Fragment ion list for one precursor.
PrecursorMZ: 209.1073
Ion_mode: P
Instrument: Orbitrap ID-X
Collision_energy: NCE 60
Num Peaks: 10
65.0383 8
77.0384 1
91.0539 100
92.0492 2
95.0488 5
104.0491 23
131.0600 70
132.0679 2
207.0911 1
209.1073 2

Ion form [M+H]+; neutral M computed as 209.1073 - 1.0073 = 208.1000.
Candidate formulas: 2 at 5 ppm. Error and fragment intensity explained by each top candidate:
C14H12N2 -0.1 ppm, 98%
C6H16N4O2S +3.0 ppm, 0%
The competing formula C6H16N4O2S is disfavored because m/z 91.0539, explained by C14H12N2 as C7H7+, is not a subformula ion of it.
C14H12N2 explains the most fragment signal, so it is taken as the formula (-0.1 ppm, 10 rings plus double bonds).
Product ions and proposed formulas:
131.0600 C8H7N2+, loss of benzene (C6H6)
91.0539 C7H7+, loss of C7H6N2; benzyl/tropylium
The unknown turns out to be Bendazol; its formula is C14H12N2 and its SMILES is c1ccc(Cc2nc3ccccc3[nH]2)cc1.
Caveat: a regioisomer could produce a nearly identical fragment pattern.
